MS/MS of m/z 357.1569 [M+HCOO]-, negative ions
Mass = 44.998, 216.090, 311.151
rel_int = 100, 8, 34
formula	C17H20N4O2
fragments	311.151 C17H19N4O2-; 216.090 C12H12N2O2-
smiles	N(C(C)=O)c1c(OCc2cncn2C)n(C)c2c(C)cccc12
instrument	Orbitrap ID-X
collision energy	15% (normalized)
